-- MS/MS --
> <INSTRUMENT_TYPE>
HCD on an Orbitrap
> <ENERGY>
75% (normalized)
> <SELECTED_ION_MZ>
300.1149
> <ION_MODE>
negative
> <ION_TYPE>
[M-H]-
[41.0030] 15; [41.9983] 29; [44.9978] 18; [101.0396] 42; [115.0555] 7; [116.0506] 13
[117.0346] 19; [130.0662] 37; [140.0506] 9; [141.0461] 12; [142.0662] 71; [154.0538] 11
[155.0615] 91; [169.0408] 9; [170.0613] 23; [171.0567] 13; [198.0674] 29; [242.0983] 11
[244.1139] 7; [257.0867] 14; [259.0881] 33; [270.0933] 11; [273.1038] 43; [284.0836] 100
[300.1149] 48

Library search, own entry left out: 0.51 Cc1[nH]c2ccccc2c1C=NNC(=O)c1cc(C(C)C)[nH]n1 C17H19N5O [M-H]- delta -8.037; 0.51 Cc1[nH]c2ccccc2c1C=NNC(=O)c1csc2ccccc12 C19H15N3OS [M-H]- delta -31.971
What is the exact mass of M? 301.1215
Which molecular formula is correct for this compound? C19H15N3O
Elemental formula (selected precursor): C19H14N3O-
SMILES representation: Cc1[nH]n2c(=O)cc(-c3ccccc3)nc2c1-c1ccccc1
